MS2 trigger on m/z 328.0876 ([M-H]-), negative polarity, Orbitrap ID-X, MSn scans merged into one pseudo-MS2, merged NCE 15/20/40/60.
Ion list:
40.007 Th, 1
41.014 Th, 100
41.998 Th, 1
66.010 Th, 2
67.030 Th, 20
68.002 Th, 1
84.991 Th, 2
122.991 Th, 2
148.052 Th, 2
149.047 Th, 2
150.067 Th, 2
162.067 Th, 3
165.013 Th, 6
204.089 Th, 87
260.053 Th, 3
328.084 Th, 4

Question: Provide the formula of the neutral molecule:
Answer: C15H15N5O2S
Question: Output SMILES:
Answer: Cc1cc(OC2CN(C(=O)Cc3ccsc3)C2)n2ncnc2n1
